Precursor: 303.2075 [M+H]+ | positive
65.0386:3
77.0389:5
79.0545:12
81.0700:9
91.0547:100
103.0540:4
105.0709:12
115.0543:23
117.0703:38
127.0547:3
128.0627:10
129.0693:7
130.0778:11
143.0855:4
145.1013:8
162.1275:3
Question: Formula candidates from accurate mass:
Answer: C15H27FN2O3 (-1.1 ppm), C18H26N2O2 (+2.6 ppm), C16H31O3P (-2.8 ppm); 11 CHNOPSFCl formulas within 10 ppm
Question: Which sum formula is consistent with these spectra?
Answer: C18H26N2O2
Question: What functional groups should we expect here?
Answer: alcohol; urea; benzene ring; pyrrolidine
Question: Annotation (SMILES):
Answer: O=C(NC1CCC(O)CC1)N1CCC(Cc2ccccc2)C1
Question: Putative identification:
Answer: 3-benzyl-N-[(1r,4r)-4-hydroxycyclohexyl]pyrrolidine-1-carboxamide
Question: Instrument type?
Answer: Bruker timsTOF Pro 2
Question: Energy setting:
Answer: 60 eV
Question: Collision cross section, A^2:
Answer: 178.8
